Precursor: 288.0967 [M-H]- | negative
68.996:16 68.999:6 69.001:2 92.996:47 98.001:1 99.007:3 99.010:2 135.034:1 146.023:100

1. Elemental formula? C12H14F3N3O2
2. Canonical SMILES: CC(C)NC(=O)CNC(=O)c1cccnc1C(F)(F)F
3. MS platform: Bruker timsTOF Pro 2
4. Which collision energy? 60 eV
5. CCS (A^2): 160.7
